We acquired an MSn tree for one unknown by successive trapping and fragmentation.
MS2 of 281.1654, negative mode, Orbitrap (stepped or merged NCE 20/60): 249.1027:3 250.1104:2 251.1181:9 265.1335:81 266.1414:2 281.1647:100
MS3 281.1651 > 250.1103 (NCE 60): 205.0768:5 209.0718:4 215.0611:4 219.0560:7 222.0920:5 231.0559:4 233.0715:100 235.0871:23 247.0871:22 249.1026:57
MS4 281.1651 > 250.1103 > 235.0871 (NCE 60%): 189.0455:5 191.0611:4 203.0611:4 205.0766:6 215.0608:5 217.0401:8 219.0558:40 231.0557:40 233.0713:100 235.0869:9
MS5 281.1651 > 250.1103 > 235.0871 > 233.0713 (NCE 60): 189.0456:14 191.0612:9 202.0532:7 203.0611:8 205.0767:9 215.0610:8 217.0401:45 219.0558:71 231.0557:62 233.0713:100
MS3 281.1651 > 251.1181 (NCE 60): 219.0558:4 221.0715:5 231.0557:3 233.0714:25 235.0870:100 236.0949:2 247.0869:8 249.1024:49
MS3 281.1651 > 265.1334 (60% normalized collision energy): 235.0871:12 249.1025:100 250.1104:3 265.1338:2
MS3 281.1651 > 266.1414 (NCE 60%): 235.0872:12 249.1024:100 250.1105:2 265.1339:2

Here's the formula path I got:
C18H21N2O- -(C2H7)-> C16H14N2O- -(CH3)-> C15H11N2O- -(H2)-> C15H9N2O-
C18H21N2O- -(C2H6)-> C16H15N2O-
C18H21N2O- -(CH4)-> C17H17N2O-
C18H21N2O- -(CH3)-> C17H18N2O-
1. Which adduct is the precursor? [M-H]-
2. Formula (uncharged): C18H22N2O
3. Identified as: Malonoben
4. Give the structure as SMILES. CC(C)(C)c1cc(C=C(C#N)C#N)cc(C(C)(C)C)c1O
